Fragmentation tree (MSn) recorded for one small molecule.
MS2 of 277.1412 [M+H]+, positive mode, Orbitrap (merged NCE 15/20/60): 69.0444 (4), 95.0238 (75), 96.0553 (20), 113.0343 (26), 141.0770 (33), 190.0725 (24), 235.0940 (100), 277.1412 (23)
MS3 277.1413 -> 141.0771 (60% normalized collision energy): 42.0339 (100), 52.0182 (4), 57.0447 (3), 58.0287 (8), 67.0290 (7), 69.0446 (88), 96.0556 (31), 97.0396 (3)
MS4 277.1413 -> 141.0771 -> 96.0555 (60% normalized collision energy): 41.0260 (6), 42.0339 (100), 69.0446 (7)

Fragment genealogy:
C12H17N6O2+ -(C7H8N2O)-> C5H9N4O+ -(CH3NO)-> C4H6N3+
FORMULA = C12H16N6O2
SMILES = CC(C)n1nccc1C(=O)Nc1cnn(CC(N)=O)c1
